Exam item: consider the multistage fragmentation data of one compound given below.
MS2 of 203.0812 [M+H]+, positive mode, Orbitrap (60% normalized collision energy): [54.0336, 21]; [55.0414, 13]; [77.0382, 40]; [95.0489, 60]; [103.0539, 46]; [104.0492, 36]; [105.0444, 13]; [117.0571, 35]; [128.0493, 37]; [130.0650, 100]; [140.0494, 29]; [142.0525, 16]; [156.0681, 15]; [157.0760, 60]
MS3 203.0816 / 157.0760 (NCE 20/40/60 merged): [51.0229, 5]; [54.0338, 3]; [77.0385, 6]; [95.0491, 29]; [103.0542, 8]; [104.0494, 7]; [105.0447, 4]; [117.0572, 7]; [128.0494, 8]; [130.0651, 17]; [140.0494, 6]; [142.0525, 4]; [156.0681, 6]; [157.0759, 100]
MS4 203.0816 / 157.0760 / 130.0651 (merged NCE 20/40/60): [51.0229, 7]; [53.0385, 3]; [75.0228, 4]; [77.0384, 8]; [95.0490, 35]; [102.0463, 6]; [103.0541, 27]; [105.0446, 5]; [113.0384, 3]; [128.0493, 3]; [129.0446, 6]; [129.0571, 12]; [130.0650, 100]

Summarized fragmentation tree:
C11H11N2O2+, minus CH2O2 gives C10H9N2+, minus CHN gives C9H8N+
Question: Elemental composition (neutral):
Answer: C11H10N2O2
Question: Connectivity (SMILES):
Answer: O=C(O)Cc1cnn(-c2ccccc2)c1
Question: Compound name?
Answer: (1-phenyl-1H-pyrazol-4-yl)acetic acid
